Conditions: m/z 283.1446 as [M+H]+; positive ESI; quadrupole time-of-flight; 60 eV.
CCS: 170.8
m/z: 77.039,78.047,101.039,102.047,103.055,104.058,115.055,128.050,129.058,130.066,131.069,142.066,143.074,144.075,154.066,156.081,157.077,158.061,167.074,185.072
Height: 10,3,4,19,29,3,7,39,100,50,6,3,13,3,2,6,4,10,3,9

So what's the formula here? C17H18N2O2. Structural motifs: amide, benzene ring, pyridine, morpholine. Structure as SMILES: C1(C2CC2)CN(C(=O)c2cncc3ccccc23)CCO1.
